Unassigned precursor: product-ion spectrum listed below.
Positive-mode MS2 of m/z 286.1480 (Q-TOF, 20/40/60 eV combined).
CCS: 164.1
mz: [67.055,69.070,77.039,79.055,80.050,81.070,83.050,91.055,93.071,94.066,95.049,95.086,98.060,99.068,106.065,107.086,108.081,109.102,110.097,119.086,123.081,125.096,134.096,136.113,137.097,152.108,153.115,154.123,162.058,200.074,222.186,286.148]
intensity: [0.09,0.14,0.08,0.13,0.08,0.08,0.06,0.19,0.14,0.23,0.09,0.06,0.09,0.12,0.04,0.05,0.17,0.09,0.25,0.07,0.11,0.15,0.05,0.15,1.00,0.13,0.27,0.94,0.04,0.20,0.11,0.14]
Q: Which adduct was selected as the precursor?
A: [M+H]+
Q: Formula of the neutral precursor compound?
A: C14H23NO3S
Q: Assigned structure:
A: O=S(=O)(CC1CCC1)N1CC2(CCCO2)C1C1CC1
